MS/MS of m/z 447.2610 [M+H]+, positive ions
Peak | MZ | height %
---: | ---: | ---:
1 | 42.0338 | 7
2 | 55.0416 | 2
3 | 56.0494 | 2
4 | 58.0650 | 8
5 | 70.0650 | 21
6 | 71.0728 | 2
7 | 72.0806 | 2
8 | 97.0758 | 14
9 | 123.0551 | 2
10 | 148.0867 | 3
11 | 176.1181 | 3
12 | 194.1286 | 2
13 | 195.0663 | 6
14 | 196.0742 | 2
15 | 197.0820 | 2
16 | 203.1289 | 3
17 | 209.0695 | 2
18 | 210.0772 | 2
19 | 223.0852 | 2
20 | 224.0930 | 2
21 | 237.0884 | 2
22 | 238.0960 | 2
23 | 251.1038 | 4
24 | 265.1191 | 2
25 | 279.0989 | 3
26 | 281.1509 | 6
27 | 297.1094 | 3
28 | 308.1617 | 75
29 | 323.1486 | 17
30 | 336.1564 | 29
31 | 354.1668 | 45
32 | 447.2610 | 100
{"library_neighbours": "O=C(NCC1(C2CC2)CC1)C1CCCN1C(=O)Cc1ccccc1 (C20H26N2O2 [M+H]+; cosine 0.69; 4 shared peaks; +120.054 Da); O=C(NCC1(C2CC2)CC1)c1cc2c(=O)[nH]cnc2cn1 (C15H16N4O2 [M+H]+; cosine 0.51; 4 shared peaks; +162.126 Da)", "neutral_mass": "446.2543", "candidate_formulas": "C14H36F2N10S2 (+0.7 ppm), C24H30N8O (-1.2 ppm), C14H36FN8O5P (+1.6 ppm), C15H38N6O7S (+3.3 ppm); 53 CHNOPSFCl formulas within 5 ppm", "formula": "C24H30N8O", "class": "Piperazines", "smiles": "C1CCCCC12CNC(=O)c1cc3cnc(Nc4ccc(N5CCN(C)CC5)cn4)nc3n12", "name": "Trilaciclib", "instrument": "Orbitrap ID-X, MSn scans merged into one pseudo-MS2", "collision_energy": "merged NCE 20/40/60"}
